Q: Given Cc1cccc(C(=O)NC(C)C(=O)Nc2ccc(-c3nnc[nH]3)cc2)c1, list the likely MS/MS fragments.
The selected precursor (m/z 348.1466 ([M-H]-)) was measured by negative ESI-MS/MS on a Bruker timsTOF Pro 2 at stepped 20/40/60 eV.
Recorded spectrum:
- Intense (over 30%): 159.0683 [C8H7N4-] 131.0492 [C9H7O-] 348.1477 [C19H18N5O2-]
- Moderate (5 to 30%): 131.0629 [C8H7N2-] 188.0712 [C11H10NO2-] 132.0579 117.0463
Ion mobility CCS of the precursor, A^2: 202.0
